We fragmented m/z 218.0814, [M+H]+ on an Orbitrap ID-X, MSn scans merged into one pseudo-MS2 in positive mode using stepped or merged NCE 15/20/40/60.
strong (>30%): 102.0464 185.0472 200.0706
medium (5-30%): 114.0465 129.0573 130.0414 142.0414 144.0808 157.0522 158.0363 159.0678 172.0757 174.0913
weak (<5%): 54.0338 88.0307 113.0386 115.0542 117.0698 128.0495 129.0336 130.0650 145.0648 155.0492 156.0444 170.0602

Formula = C12H11NO3
Groups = carboxylic acid; methoxy; benzene ring
Smiles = O=C(O)c1c[nH]cc1-c1ccccc1OC
